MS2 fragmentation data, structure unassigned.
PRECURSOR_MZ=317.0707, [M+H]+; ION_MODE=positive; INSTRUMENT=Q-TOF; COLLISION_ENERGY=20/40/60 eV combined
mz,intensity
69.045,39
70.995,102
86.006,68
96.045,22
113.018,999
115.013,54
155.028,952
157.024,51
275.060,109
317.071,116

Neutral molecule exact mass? 316.0630. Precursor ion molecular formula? C14H13N4O3S+. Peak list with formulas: 275.060 C12H11N4O2S+, 155.028 C6H7N2OS+, 113.018 C4H5N2S+, 86.006 C3H4NS+. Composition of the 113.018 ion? C4H5N2S+. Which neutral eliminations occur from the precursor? C2H2O (ketene) to 275.060. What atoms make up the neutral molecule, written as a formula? C14H12N4O3S. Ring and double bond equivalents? 11. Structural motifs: amide; benzene ring; thiazole. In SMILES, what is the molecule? CC(=O)Nc1nc(Cn2c(-c3ccccc3)noc2=O)cs1.
